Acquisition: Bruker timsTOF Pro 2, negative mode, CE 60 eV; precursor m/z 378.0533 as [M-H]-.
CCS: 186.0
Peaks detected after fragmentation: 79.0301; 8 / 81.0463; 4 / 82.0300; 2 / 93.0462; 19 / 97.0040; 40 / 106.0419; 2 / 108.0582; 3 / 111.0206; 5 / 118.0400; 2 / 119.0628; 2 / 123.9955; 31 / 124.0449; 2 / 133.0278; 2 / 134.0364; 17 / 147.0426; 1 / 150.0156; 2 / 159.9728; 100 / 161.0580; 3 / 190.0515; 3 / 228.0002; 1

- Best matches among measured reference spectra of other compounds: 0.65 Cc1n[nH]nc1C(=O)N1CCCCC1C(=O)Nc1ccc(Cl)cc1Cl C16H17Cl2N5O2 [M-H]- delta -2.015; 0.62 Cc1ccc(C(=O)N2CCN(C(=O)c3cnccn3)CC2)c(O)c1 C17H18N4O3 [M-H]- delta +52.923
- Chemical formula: C16H15Cl2N5O2
- Substructures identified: lactam; urea; benzene ring; pyrimidine; aryl chloride
- What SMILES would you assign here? O=C(NCc1ccncn1)NC1CCN(c2ccc(Cl)cc2Cl)C1=O
